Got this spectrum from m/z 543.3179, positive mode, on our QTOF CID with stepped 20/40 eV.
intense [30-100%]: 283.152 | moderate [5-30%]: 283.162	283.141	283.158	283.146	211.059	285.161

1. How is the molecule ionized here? [2M+Na]+
2. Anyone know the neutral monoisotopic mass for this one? 260.1637
3. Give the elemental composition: C14H20N4O
4. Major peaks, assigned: 283.152 C14H20N4NaO+
5. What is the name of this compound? 3,3-diethyl-1-({8-methylimidazo[1,2-a]pyridin-2-yl}methyl)urea
6. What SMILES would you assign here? CCN(CC)C(=O)NCc1cn2cccc(C)c2n1
